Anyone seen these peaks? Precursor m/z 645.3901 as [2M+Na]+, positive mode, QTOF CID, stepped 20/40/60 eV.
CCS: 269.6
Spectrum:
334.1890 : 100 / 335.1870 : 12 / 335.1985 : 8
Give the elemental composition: C19H25N3O
Precursor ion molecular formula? C38H50N6NaO2+
Main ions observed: 334.1890 C19H25N3NaO+
